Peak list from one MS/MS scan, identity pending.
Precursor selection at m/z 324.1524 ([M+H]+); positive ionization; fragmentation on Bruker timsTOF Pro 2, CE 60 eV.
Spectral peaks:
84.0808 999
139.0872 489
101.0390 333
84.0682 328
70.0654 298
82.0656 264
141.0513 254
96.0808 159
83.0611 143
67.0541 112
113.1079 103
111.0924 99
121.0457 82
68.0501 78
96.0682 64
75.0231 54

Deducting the [M+H]+ adduct from the precursor gives 324.1524 - 1.0073 = 323.1451 Da.
Of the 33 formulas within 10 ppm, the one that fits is C16H19F2N3O2 (+1.8 ppm, RDBE 8).
Assign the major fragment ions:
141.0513 C8H7F2+, loss of C8H13N3O2
101.0390 C8H5+, loss of C8H15F2N3O2
96.0808 C6H10N+, loss of C10H10F2N2O2
84.0808 C5H10N+, loss of C11H10F2N2O2
84.0682 C4H8N2+, loss of C12H12F2NO2
83.0611 C4H7N2+, loss of C12H13F2NO2
82.0656 C5H8N+, loss of C11H12F2N2O2
70.0654 C4H8N+, loss of C12H12F2N2O2
67.0541 C5H7+, loss of C11H13F2N3O2
Fragmentation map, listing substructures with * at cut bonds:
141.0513 *CCc1cccc(F)c1F
84.0808 *CCN(*)C1CC1
82.0656 *CCN(*)C1CC1
70.0654 *CN(*)C1CC1
What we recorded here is 4-cyclopropyl-N-[2-(2,3-difluorophenyl)ethyl]-3-oxopiperazine-1-carboxamide, with formula C16H19F2N3O2 and SMILES O=C(NCCc1cccc(F)c1F)N1CCN(C2CC2)C(=O)C1.
